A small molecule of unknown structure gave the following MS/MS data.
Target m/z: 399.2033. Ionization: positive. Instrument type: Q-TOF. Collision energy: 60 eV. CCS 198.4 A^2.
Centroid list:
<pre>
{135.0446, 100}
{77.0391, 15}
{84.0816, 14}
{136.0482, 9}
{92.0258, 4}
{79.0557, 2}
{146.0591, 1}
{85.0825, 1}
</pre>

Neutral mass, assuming [M+H]+: 399.2033 - 1.0073 = 398.1960 Da.
Got 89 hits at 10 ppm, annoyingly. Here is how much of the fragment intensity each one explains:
C14H26N10O2S -0.2 ppm, 99%
C18H27FN4O5 -1.3 ppm, 99%
C21H26N4O4 +1.6 ppm, 99%
C11H24F2N10O4 +2.6 ppm, 99%
C19H31N2O5P -2.6 ppm, 99%
Equal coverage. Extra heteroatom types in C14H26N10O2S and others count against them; C21H26N4O4 stands (+1.6 ppm, RDBE 11).
My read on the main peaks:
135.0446 C8H7O2+, loss of C13H20N4O2; methylenedioxybenzyl or methoxybenzoyl
84.0816 C5H10N+, loss of C16H17N3O4; tetrahydropyridinium (piperidine type)
77.0391 C6H5+, loss of C15H22N4O4; phenyl
Annotated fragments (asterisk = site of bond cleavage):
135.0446 *C(=O)c1ccccc1OC
84.0816 *C1CCCCN1*
77.0391 *c1ccccc1*
The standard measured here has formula C21H26N4O4 and structure COc1ccccc1C(=O)NCC(=O)N1CCCCC1c1nnc(C2CCC2)o1.
Without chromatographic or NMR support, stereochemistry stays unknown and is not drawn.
